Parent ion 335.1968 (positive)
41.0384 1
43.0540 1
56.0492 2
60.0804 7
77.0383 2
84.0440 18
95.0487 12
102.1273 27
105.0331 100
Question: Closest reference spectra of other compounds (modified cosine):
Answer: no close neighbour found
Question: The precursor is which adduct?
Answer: [M+H]+
Question: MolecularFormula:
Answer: C18H26N2O4
Question: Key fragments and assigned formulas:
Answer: 105.0331 C7H5O+; 102.1273 C6H16N+; 84.0440 C4H6NO+
Question: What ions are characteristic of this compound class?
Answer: 105.0331 = benzoyl
Question: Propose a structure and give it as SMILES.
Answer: CCCN(CCC)C(=O)C(CCC(=O)O)NC(=O)c1ccccc1
Question: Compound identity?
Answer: proglumide
Question: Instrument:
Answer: Orbitrap ID-X
Question: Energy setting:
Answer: 60% (normalized)
